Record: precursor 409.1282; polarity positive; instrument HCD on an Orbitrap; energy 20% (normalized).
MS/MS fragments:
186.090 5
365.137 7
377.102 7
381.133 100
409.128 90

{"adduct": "[M+H-H2O]+", "candidate_formulas": "C23H22O8 (0.0 ppm), C20H22N6OS2 (+4.3 ppm), C18H23ClF4N2O3 (-4.3 ppm), C13H29ClFN2O8P (-4.5 ppm); 120 CHNOPSFCl formulas within 5 ppm", "formula": "C23H22O8", "fragments": "381.133 C22H21O6+, 377.102 C22H17O6+, 365.137 C22H21O5+", "rdbe": "13", "class": "Isoflavonoids / Rotenoids", "groups": "ketone, alcohol, methoxy, benzene ring", "smiles": "C=C(C)C1Cc2c(ccc3c2OC2C(O)Oc4cc(OC)c(OC)cc4C2(O)C3=O)O1"}
